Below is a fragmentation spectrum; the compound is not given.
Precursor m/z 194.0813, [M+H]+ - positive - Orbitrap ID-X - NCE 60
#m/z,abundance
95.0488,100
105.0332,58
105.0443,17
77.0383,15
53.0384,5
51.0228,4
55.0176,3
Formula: C10H11NO3
Smiles: O=C(O)CCNC(=O)c1ccccc1
Name: Betamipron
